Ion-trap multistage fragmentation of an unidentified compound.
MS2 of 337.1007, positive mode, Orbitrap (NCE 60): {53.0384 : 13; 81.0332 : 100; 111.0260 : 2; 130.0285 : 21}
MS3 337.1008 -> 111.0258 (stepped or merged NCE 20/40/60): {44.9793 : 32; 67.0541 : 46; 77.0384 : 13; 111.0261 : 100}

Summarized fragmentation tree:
C19H17N2O2S+ -(C13H10N2O2)-> C6H7S+
ADDUCT: [M+H]+
FORMULA: C19H16N2O2S
SMILES: N#Cc1cccc(C(=O)N(CCc2cccs2)Cc2ccco2)c1
